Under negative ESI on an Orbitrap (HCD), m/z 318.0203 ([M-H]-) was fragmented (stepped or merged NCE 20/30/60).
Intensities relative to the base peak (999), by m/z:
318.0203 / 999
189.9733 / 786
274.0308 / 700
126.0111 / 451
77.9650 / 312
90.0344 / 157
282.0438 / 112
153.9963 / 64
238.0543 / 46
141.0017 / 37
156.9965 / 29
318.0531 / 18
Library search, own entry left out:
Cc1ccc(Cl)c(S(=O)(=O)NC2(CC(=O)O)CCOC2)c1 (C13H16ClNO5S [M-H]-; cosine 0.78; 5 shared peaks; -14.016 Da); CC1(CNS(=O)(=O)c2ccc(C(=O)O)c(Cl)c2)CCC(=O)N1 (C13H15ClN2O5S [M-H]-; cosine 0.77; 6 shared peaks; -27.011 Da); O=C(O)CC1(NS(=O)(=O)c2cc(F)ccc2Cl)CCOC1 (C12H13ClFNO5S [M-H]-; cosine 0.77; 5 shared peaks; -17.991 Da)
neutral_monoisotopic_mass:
319.0281
Which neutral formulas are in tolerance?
C12H14ClNO5S (-1.7 ppm), C8H10ClF4N5S (-1.8 ppm), C19H7F2NS (+2.7 ppm); 37 CHNOPSFCl formulas within 5 ppm
Deduce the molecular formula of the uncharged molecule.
C12H14ClNO5S
Major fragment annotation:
282.0438 C12H12NO5S-, 274.0308 C11H13ClNO3S-, 238.0543 C11H12NO3S-, 189.9733 C6H5ClNO2S-, 153.9963 C6H4NO2S-, 141.0017 C6H5O2S-, 90.0344 C6H4N-, 77.9650 NO2S-
Calculate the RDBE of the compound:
6
Annotation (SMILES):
O=C(O)C1(O)CCCN(S(=O)(=O)c2ccccc2Cl)C1
